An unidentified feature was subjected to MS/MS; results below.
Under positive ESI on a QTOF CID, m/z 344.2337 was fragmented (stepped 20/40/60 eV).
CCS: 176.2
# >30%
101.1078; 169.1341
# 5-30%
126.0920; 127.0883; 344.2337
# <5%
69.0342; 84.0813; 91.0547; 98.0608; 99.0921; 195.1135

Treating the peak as [M+H]+ leaves a neutral of 344.2337 - 1.0073 = 343.2264 Da.
Considering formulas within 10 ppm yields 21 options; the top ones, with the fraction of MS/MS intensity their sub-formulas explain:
C13H29N9S -0.7 ppm, 24%
C20H29N3O2 +1.3 ppm, 95%
C17H30FN3O3 -2.0 ppm, 95%
C13H26FN9O +5.8 ppm, 94%
C17H33N3O2S -8.5 ppm, 95%
Coverage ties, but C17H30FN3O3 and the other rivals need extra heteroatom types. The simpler C20H29N3O2 is right (+1.3 ppm; RDBE 8).
Annotated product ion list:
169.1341 C9H17N2O+, loss of C11H13NO
127.0883 C6H11N2O+, loss of C14H19NO
126.0920 C7H12NO+, loss of C13H18N2O
101.1078 C5H13N2+, loss of C15H17NO2
91.0547 C7H7+, loss of C13H23N3O2; benzyl/tropylium
Confirmed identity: 4-cyclopropanecarbonyl-N-(1-phenylbutan-2-yl)-1,4-diazepane-1-carboxamide, C20H29N3O2, CCC(Cc1ccccc1)NC(=O)N1CCCN(C(=O)C2CC2)CC1
Remember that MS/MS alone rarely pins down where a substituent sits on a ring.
